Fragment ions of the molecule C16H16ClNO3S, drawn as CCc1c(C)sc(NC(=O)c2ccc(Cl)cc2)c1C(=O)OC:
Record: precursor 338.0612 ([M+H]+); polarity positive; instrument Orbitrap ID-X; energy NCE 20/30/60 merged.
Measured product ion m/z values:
{"peaks": {"138.994": [100, "C7H4ClO+"], "306.036": [30, "C15H13ClNO2S+"], "139.006": 14, "129.010": 12, "338.062": [3, "C16H17ClNO3S+"], "79.021": 3, "137.955": 3}}
